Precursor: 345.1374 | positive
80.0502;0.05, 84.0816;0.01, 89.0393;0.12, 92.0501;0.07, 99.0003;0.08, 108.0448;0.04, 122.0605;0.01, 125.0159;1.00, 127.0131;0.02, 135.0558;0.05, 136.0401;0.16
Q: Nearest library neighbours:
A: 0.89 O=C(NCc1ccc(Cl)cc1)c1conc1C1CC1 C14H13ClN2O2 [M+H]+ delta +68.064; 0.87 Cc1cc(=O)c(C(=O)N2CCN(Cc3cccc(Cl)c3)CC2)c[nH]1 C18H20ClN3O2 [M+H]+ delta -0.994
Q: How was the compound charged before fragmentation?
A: [M+H]+
Q: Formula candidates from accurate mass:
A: C19H21ClN2O2 (+2.8 ppm), C13H16N10S (+6.1 ppm), C22H17FN2O (-6.9 ppm); 72 CHNOPSFCl formulas within 10 ppm
Q: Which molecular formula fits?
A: C19H21ClN2O2
Q: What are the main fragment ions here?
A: 136.0401 C7H6NO2+; 125.0159 C7H6Cl+; 89.0393 C7H5+
Q: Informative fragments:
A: 125.0159 = chlorobenzyl
Q: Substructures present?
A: amide; benzene ring; pyridine; aryl chloride
Q: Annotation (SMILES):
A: Cc1cc(=O)c(C(=O)N(Cc2ccccc2Cl)C2CCCC2)c[nH]1
Q: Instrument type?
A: Bruker timsTOF Pro 2
Q: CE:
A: 60 eV
Q: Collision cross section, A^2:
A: 180.9
